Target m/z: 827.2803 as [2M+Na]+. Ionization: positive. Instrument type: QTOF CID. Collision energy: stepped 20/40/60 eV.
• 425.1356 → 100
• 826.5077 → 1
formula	C20H23ClN4O3
